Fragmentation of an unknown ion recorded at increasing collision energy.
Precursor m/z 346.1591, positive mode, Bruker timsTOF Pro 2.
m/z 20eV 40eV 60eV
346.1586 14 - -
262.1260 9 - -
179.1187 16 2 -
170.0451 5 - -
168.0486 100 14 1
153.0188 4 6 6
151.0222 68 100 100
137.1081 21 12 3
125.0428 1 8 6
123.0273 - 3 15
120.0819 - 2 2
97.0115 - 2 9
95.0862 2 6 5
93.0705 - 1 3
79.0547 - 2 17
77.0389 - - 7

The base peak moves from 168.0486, C8H10NOS+, at the lowest energy to 151.0222, C8H7OS+, at the highest.
ADDUCT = [M+H]+
FRAGMENTS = 179.1187 C10H15N2O+, 168.0486 C8H10NOS+, 151.0222 C8H7OS+, 137.1081 C8H13N2+, 123.0273 C7H7S+
FORMULA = C18H23N3O2S
SMILES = Cc1nc(C2(NC(=O)c3cc4c(s3)CCC4)CCCCCC2)no1
NAME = N-[1-(5-methyl-1,2,4-oxadiazol-3-yl)cycloheptyl]-4H,5H,6H-cyclopenta[b]thiophene-2-carboxamide
